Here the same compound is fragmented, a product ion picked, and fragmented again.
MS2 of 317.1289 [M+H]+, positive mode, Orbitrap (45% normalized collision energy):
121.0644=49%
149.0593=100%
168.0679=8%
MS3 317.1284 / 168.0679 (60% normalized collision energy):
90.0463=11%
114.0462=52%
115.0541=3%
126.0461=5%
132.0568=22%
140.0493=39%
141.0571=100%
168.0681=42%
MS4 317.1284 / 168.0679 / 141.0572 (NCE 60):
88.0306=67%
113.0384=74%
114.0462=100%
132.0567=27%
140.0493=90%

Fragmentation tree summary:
C20H17N2O2+, minus C9H9O2 gives C11H8N2+, minus CHN gives C10H7N+
{"formula": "C20H16N2O2", "smiles": "C(c1ccc(OC(C)=O)cc1)n1cnc2cc3ccccc3cc21"}
